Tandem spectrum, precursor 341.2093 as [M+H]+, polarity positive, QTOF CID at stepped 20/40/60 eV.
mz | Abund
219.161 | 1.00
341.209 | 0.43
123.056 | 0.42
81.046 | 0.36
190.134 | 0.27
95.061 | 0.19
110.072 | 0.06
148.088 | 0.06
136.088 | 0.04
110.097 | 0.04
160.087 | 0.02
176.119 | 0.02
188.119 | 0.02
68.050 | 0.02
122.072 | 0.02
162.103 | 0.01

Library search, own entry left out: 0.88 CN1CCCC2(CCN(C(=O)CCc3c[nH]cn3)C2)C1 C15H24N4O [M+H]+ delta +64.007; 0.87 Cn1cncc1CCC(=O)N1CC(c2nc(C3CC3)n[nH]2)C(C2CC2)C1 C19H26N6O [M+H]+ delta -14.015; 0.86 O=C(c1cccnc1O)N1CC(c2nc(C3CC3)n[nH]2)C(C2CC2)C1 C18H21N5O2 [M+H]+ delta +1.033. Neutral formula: C18H24N6O. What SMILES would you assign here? O=C(CCc1c[nH]cn1)N1CC(c2nc(C3CC3)n[nH]2)C(C2CC2)C1.
